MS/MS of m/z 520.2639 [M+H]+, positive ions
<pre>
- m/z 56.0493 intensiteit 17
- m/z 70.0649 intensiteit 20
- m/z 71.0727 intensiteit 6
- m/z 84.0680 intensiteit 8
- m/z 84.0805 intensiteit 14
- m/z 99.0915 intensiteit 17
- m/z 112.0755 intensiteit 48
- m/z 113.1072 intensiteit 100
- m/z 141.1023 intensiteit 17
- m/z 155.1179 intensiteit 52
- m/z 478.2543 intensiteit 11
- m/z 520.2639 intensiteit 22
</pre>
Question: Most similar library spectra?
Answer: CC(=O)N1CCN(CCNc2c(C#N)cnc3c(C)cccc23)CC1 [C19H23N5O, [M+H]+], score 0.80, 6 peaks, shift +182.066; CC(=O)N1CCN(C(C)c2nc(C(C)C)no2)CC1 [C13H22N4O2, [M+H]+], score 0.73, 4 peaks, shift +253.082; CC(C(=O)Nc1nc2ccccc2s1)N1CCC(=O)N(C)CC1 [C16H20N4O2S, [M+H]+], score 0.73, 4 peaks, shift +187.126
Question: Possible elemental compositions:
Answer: C25H32F3N7O2 (-0.6 ppm), C21H38ClN7O6 (-1.1 ppm), C35H34FNO2 (-1.4 ppm), C14H34F5N9O6 (+2.7 ppm), C23H31F6N7 (+4.1 ppm); 109 CHNOPSFCl formulas within 5 ppm
Question: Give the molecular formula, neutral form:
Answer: C25H32F3N7O2
Question: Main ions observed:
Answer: 155.1179 C8H15N2O+, 141.1023 C7H13N2O+, 113.1072 C6H13N2+, 112.0755 C6H10NO+, 99.0915 C5H11N2+, 84.0805 C5H10N+, 70.0649 C4H8N+, 56.0493 C3H6N+
Question: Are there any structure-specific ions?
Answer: 84.0805 = tetrahydropyridinium (piperidine type)
Question: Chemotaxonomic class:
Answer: Piperidines / Phenylpiperidines
Question: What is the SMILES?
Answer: FC(F)(F)c1nnc2n1N=C(N1CCC(c3ccc(OCCN4CCN(C(C)=O)CC4)cc3)CC1)CC2
Question: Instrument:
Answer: Orbitrap ID-X
Question: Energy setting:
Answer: stepped or merged NCE 20/45/60
